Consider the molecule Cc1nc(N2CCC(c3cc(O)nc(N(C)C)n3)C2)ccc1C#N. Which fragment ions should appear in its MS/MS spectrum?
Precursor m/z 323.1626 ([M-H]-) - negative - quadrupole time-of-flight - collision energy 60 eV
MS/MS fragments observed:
65.9985 7
91.0300 51 C5H3N2-
131.0616 46
132.0566 82
133.0425 11 C7H5N2O-
135.0568 44 C7H7N2O-
148.0648 7
160.0520 7
162.0681 17
176.0822 18
178.0984 100
182.0725 7
